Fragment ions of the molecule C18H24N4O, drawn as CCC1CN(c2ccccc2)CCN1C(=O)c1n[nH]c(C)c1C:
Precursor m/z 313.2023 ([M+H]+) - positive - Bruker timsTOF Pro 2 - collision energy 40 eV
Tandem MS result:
120.081 (23, C8H10N+), 122.072 (189, C6H8N3+), 123.056 (999, C6H7N2O+), 148.112 (49, C10H14N+), 166.098 (139, C8H12N3O+), 191.155 (60, C12H19N2+), 242.129 (31, C14H16N3O+)
